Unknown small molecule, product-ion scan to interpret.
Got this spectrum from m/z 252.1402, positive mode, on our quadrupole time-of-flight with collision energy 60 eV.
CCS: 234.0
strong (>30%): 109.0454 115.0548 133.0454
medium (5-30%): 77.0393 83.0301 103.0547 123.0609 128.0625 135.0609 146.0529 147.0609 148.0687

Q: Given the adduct [M+H]+, what is the neutral mass? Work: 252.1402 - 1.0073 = 251.1329 Da.
Against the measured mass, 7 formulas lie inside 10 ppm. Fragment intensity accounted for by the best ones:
C14H18FNO2 +3.1 ppm, 93%
C17H17NO +7.6 ppm, 20%
C7H15F2N7O +9.2 ppm, 70%
Of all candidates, C14H18FNO2 explains the product ions best (+3.1 ppm, RDBE 6).
Formulas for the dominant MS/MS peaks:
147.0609 C10H8F+, loss of C4H11NO2
146.0529 C10H7F+, loss of C4H12NO2
135.0609 C9H8F+, loss of C5H11NO2
133.0454 C9H6F+, loss of C5H13NO2
128.0625 C10H8+, loss of C4H11FNO2
123.0609 C8H8F+, loss of C6H11NO2
115.0548 C9H7+, loss of C5H12FNO2
109.0454 C7H6F+, loss of C7H13NO2; fluorobenzyl
103.0547 C8H7+, loss of C6H12FNO2
Annotation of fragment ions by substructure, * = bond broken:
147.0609 *C1CCc2c(F)cccc2C1*
146.0529 *C1CCc2c(F)cccc2C1*
123.0609 *CCc1c(*)cccc1F
109.0454 *Cc1c(*)cccc1F
We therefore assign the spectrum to COCC(=O)NC1c2cccc(F)c2CCC1C, a compound of formula C14H18FNO2.
